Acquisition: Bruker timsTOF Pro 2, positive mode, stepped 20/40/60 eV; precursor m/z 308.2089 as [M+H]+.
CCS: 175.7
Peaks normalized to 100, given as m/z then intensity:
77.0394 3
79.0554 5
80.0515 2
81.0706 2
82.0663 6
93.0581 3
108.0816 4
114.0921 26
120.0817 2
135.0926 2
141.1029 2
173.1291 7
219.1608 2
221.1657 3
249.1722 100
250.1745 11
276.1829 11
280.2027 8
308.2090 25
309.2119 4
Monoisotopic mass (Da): 307.2008. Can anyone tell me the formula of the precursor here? C15H26N5O2+. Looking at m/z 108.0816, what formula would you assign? C7H10N+. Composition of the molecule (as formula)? C15H25N5O2. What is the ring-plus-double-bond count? 6. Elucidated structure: CNC(=O)C1(COC)CCCN1Cc1cn(CC2CC2)nn1. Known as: 1-{[1-(cyclopropylmethyl)-1H-1,2,3-triazol-4-yl]methyl}-2-(methoxymethyl)-N-methylpyrrolidine-2-carboxamide.
